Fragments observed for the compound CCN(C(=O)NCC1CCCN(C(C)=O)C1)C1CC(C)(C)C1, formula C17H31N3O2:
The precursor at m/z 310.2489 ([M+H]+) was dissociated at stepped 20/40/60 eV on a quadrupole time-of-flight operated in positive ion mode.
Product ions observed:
strong (>30%): 183.114 [C9H15N2O2+] 141.103 [C7H13N2O+] 128.144 [C8H18N+]
medium (5-30%): 310.249 [C17H32N3O2+] 98.097 [C6H12N+] 96.081 [C6H10N+] 83.086 [C6H11+]
weak (<5%): 140.107 [C8H14NO+]
